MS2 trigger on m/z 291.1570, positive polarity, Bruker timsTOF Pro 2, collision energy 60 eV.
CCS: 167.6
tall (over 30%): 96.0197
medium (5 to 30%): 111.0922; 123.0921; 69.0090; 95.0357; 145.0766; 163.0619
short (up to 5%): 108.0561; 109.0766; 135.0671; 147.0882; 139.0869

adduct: [M+H]+
formula: C13H18N6O2
smiles: Cc1nn(C)c(C)c1C1OCCC1NC(=O)c1nc[nH]n1
